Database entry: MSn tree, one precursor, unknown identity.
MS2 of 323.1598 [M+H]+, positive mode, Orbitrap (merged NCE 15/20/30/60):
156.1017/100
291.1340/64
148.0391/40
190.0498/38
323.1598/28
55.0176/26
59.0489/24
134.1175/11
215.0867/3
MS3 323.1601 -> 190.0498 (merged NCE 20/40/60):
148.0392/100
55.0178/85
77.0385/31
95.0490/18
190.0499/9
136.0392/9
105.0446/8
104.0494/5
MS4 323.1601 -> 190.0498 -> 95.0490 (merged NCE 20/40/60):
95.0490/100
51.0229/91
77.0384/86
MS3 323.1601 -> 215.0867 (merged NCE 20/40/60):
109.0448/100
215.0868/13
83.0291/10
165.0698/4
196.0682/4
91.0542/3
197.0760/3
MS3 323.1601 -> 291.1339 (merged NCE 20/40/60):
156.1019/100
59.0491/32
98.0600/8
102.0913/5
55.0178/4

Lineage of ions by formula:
C16H23N2O5+ -(C6H15NO2)-> C10H8NO3+
C16H23N2O5+ -(CH4O)-> C15H19N2O4+
Which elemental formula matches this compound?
C16H22N2O5
Identify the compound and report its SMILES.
c1cccc2c1oc(=O)n2CCC(=O)N(CCOC)CCOC
